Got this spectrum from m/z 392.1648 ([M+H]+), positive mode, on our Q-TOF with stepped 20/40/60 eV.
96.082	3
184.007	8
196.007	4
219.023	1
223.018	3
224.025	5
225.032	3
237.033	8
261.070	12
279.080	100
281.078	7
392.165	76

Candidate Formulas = C19H25N3O4S (+2.4 ppm), C15H29F3NO3PS (+4.4 ppm), C16H23F2N3O6 (+5.2 ppm), C15H29Cl2F2N3O2 (-7.6 ppm); 106 CHNOPSFCl formulas within 10 ppm
Formula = C19H25N3O4S
Fragments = 279.080 C13H15N2O3S+, 261.070 C13H13N2O2S+, 96.082 C6H10N+
Groups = ester; amide; thiophene; pyrimidine
Smiles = Cc1c(C(=O)OCC(=O)NC(C)(C)C)sc2nc3n(c(=O)c12)CCCCC3
